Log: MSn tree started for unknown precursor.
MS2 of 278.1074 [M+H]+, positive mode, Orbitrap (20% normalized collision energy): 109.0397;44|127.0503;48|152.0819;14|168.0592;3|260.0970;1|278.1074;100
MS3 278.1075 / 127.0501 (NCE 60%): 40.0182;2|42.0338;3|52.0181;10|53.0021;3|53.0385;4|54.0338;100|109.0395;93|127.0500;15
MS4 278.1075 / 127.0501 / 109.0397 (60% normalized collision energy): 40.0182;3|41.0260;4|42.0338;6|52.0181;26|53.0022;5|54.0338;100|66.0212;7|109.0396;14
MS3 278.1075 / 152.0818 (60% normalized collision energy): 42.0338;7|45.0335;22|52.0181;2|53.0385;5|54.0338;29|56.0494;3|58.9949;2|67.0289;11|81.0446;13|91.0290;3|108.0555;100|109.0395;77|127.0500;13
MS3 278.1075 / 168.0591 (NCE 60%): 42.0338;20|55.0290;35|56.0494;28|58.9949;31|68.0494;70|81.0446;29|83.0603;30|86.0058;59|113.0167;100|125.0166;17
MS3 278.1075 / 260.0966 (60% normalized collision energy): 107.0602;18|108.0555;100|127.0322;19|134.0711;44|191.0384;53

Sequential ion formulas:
C12H16N5OS+, minus C5H6N2S gives C7H10N3O+
C12H16N5OS+, minus C5H6N2O gives C7H10N3S+
C12H16N5OS+, minus H2O gives C12H14N5S+
FORMULA	C12H15N5OS
SMILES	Cn1ccc(C(=O)N2CCN(c3nccs3)CC2)n1
